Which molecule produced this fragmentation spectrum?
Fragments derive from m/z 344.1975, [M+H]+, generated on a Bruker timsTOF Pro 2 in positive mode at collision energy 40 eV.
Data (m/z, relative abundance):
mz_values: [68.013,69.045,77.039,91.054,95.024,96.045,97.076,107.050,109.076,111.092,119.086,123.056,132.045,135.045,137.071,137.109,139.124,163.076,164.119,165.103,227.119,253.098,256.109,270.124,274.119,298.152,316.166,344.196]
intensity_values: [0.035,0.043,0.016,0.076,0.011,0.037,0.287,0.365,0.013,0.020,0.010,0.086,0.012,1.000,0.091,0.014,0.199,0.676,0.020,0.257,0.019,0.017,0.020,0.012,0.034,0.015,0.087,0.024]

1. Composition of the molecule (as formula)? C19H25N3O3
2. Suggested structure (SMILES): CCOC(=O)c1ccc(CNC(=O)c2cn(CC)nc2C(C)C)cc1
